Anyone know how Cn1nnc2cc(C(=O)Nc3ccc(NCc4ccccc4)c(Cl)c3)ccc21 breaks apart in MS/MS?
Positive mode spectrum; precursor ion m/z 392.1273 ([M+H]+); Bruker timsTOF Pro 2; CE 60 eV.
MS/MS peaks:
mass | 65.0386 | 91.0547 | 104.0497 | 117.0212 | 132.0452 | 133.0640 | 160.0510
int | 3.3 | 100.0 | 13.5 | 4.2 | 15.1 | 4.9 | 3.9
assignment | - | C7H7+ | C7H6N+ | - | - | - | C8H6N3O+
Ion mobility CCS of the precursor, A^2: 199.2
